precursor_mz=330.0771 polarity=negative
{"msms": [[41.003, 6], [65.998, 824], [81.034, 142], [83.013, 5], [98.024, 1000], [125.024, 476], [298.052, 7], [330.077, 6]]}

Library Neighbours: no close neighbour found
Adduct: [M-H]-
Neutral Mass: 331.0856
Formula: C17H14FNO5
Smiles: COC(=O)C1=C(N)Oc2cc(C)oc(=O)c2C1c1ccccc1F
Instrument: Orbitrap ID-X
Collision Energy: stepped or merged NCE 15/20/60
